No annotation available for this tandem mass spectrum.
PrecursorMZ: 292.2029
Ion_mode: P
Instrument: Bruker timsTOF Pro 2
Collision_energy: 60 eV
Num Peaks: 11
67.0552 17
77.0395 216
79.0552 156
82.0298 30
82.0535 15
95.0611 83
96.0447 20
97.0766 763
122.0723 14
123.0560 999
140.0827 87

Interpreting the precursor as [M+H]+ gives M = 292.2029 - 1.0073, i.e. 291.1956 Da.
The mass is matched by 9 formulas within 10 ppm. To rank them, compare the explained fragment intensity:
C16H25N3O2 +3.3 ppm, 100%
C13H26FN3O3 -0.7 ppm, 99%
C9H25N9S +0.9 ppm, 89%
Parsimony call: C16H25N3O2 (+3.3 ppm, RDBE 6) beats C13H26FN3O3, which covers the fragments equally but needs more heteroatom kinds.
Main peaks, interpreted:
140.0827 C6H10N3O+, loss of C10H16O
123.0560 C6H7N2O+, loss of C10H19NO
97.0766 C5H9N2+, loss of C11H17NO2
95.0611 C5H7N2+, loss of C11H19NO2
82.0298 C4H4NO+, loss of C12H22N2O
79.0552 C6H7+, loss of C10H19N3O2
77.0395 C6H5+, loss of C10H21N3O2
Assign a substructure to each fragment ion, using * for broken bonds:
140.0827 *NC(=O)c1c(C)nn(*)c1C
123.0560 *C(=O)c1c(C)nn(*)c1C
97.0766 *c1c(C)nn(*)c1C
95.0611 *c1c(C)nn(*)c1C
What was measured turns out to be Cc1nn(C(C)(C)C)c(C)c1C(=O)NC1C=CC(CO)C1, i.e. C16H25N3O2.
